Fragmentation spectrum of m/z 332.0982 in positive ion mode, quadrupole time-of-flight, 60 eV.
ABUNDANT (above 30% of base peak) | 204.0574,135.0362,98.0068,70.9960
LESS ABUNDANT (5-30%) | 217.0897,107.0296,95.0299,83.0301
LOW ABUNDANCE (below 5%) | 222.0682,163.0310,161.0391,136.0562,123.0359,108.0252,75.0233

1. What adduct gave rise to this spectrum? [M+H]+
2. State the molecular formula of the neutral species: C15H14FN5OS
3. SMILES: Cc1nc(C(=O)N(C)Cc2cscn2)nn1-c1ccc(F)cc1
